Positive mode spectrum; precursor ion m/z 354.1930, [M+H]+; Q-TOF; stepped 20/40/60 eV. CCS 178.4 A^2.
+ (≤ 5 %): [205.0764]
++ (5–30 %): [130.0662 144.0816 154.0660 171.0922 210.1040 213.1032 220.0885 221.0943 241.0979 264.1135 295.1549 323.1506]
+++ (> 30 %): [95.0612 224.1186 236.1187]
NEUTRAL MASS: 353.1852
FORMULA: C19H23N5O2
PRECURSOR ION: C19H24N5O2+
DIAGNOSTIC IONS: 130.0662 = indolylmethyl (quinolinium)
RDBE: 11
GROUPS: amide; benzene ring; indole; pyrazole
NAME: 2-acetamido-3-(1H-indol-3-yl)-N-methyl-N-[(1-methyl-1H-pyrazol-4-yl)methyl]propanamide
SMILES: CC(=O)NC(Cc1c[nH]c2ccccc12)C(=O)N(C)Cc1cnn(C)c1
